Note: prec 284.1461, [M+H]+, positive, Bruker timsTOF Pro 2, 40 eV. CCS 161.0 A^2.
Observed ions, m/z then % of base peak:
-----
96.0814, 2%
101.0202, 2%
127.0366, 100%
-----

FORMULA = C15H19F2NO2
PRECURSOR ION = C15H20F2NO2+
FRAGMENTS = 127.0366 C7H5F2+
SMILES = O=C(O)CC1CCCN(Cc2ccc(F)cc2F)CC1
